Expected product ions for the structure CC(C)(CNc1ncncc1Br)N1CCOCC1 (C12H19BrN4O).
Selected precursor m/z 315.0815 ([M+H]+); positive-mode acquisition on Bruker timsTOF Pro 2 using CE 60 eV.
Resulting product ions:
S (30-100%): [173.967 [C4H5BrN3+] / 185.966 [C5H5BrN3+]]
M (5-30%): [146.955 / 156.940 [C4H2BrN2+] / 95.048 [C6H7O+] / 129.929 / 228.013 [C8H11BrN3+] / 186.987 / 88.077 [C4H10NO+] / 171.964 / 172.971 / 142.123 [C8H16NO+]]
